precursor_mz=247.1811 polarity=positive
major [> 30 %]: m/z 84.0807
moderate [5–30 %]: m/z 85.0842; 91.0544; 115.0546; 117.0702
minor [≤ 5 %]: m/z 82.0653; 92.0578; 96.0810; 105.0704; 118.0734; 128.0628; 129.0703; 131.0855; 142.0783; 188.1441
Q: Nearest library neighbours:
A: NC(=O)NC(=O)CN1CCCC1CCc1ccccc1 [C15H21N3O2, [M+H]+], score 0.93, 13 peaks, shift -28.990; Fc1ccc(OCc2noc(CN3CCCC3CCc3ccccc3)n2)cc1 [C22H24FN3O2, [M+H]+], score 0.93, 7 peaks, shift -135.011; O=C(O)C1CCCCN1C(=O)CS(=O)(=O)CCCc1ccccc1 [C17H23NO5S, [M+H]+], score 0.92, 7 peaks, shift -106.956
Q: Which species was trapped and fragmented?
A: [M+H]+
Q: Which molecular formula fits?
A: C15H22N2O
Q: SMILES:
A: CNC(=O)CN1CCCC1CCc1ccccc1
Q: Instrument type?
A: Bruker timsTOF Pro 2
Q: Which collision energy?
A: 40 eV
Q: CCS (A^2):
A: 156.7
